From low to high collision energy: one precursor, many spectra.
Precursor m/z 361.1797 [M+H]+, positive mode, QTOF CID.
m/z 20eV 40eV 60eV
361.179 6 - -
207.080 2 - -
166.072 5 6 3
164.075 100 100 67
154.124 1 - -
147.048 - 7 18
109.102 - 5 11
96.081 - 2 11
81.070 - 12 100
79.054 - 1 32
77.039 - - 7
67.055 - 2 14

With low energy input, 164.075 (C6H14NO2S+) is the prominent product ion; with high energy input, 81.070 (C6H9+) is.
1. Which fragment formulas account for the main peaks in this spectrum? 164.075 C6H14NO2S+; 147.048 C6H11O2S+; 109.102 C8H13+; 96.081 C6H10N+; 81.070 C6H9+; 79.054 C6H7+; 67.055 C5H7+
2. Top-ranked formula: C16H28N2O5S
3. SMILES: CC(NC(=O)NCC1CCCCS1(=O)=O)C1CC(C(=O)O)C1(C)C
